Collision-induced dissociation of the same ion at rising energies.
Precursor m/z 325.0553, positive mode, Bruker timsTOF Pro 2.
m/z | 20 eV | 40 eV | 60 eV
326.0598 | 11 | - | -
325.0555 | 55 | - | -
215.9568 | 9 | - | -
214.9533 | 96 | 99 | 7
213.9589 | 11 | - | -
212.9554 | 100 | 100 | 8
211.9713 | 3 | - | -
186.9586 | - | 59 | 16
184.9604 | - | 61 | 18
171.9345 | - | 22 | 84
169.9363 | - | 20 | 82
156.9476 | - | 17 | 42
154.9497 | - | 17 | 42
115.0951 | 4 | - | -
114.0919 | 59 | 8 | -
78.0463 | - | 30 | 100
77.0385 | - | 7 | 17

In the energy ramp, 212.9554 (C8H6BrO2+) starts as the base peak and 78.0463 (C6H6+) ends as it.
1. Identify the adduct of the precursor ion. [M+H]+
2. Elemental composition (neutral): C14H17BrN2O2
3. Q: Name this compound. 2-bromo-N-(3-cyano-2,2-dimethylpropyl)-5-methoxybenzamide
4. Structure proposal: COc1ccc(Br)c(C(=O)NCC(C)(C)CC#N)c1
